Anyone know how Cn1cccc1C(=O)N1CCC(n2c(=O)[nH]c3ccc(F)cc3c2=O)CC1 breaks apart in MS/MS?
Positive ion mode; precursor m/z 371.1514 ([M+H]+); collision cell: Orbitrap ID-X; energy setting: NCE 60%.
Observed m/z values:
53.038 -> I=6
80.049 -> I=9
108.044 -> I=100
